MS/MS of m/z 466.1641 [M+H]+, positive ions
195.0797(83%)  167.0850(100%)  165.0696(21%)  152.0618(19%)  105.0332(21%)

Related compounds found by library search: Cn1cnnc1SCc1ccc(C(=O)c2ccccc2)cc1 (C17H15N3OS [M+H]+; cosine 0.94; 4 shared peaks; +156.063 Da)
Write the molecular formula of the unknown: C29H23NO5
Canonical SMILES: O=C(OC(C(=O)c1ccccc1)c1ccccc1)c1cccc(N2C(=O)C3CC=CCC3C2=O)c1
Compound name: 2-oxo-1,2-diphenylethyl 3-(1,3-dioxo-1,3,3a,4,7,7a-hexahydro-2H-isoindol-2-yl)benzoate
Instrument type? Orbitrap ID-X
Energy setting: NCE 20/30/60 merged
